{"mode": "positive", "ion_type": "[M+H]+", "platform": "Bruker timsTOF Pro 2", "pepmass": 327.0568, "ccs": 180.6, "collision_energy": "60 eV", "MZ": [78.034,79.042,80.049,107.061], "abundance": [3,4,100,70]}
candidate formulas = C14H15ClN2O3S (+1.0 ppm), C10H18Cl2F2O5 (-1.3 ppm), C15H5F3N6 (-10.0 ppm); 102 CHNOPSFCl formulas within 10 ppm
formula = C14H15ClN2O3S
fragments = 107.061 C6H7N2+, 80.049 C5H6N+, 79.042 C5H5N+
groups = methoxy; sulfonamide; benzene ring; pyridine; aryl chloride
smiles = COc1cc(C)c(Cl)cc1S(=O)(=O)NCc1ccncc1
